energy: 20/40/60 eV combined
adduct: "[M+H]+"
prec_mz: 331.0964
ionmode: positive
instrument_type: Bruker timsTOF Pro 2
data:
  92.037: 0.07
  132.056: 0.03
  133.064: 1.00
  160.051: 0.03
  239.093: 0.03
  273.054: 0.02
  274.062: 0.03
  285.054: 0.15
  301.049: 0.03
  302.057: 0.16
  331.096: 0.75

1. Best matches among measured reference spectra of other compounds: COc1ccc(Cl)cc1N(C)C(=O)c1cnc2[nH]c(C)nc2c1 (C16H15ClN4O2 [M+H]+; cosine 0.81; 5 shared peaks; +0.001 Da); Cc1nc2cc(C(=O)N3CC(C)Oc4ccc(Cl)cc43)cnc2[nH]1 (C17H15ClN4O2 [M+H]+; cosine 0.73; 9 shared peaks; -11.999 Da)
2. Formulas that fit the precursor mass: C16H15ClN4O2 (+2.3 ppm), C10H16F6O5 (-3.2 ppm), C19H11FN4O (-7.8 ppm); 84 CHNOPSFCl formulas within 10 ppm
3. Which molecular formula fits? C16H15ClN4O2
4. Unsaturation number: 11
5. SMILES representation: C(=O)(Nc1cccc(Cl)c1OCC)c1cnc2[nH]c(C)nc2c1
